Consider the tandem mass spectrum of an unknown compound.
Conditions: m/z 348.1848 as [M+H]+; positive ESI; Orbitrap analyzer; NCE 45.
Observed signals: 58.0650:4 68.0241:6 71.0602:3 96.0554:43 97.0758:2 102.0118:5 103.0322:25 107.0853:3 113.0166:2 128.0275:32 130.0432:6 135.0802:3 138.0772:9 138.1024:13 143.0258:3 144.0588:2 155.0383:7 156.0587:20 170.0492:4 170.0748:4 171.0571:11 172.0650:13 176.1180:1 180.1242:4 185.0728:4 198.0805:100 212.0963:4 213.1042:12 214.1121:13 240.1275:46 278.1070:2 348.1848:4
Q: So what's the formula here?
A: C17H25N5OS
Q: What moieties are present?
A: aniline nitrogen, thioether, benzene ring
Q: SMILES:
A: CCNc1nc(NC(C)C)nc(SCCOc2ccc(C)cc2)n1
